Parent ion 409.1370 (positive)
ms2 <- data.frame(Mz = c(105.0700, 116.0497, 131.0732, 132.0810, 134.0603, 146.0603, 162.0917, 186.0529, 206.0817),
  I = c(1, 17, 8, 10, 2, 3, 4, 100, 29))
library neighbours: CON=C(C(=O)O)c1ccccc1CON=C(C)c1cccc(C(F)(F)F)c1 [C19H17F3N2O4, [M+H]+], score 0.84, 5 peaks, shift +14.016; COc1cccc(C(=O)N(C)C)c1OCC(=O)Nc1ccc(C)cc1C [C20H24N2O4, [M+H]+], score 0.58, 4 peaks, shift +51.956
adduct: [M+H]+
formula: C20H19F3N2O4
smiles: CON=C(C(=O)OC)c1ccccc1CON=C(C)c1cccc(C(F)(F)F)c1
name: Trifloxystrobin
instrument: Orbitrap ID-X
collision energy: 20% (normalized)
